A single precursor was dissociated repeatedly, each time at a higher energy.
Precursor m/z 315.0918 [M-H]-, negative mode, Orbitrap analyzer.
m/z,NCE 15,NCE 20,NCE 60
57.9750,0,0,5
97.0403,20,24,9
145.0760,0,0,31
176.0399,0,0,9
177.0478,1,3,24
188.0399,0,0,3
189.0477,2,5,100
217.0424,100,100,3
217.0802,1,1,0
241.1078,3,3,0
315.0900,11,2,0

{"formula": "C15H16N4O2S", "smiles": "c12cc(C)c(C)cc1[nH]c(SCC(=O)Nc1cc(C)on1)n2"}
